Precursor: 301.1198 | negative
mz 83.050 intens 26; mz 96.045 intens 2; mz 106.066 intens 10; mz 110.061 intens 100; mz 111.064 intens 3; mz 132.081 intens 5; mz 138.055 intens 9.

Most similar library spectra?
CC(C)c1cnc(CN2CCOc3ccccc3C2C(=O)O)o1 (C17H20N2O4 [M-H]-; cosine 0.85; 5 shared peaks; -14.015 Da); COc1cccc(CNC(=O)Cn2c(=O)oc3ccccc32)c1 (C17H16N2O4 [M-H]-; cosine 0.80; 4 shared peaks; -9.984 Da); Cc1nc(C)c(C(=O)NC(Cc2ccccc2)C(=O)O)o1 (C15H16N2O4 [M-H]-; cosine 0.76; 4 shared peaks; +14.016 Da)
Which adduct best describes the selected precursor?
[M-H]-
Possible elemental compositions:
C16H18N2O4 (+1.4 ppm), C13H19FN2O5 (-2.4 ppm), C16H19ClN4 (-9.1 ppm), C14H17F3N2O2 (+9.5 ppm); 41 CHNOPSFCl formulas within 10 ppm
Give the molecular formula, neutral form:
C16H18N2O4
Assigned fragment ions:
138.055 C7H8NO2-; 132.081 C9H10N-; 110.061 C6H8NO-; 106.066 C7H8N-; 83.050 C5H7O-
Structure, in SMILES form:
Cc1ccc(N2CCC(NC(=O)C3CC3C(=O)O)C2=O)cc1
What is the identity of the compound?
2-{[1-(4-methylphenyl)-2-oxopyrrolidin-3-yl]carbamoyl}cyclopropane-1-carboxylic acid
MS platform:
Bruker timsTOF Pro 2
Energy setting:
40 eV
CCS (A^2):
178.8
